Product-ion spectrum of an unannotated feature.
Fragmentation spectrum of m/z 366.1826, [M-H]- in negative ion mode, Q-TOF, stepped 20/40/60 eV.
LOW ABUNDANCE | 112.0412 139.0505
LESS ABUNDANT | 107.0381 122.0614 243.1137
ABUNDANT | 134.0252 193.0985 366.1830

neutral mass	367.1896
precursor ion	C21H24N3O3-
formula	C21H25N3O3
smiles	COc1cccc(NC(=O)CN(C)C(=O)CN2CCc3ccccc3C2)c1
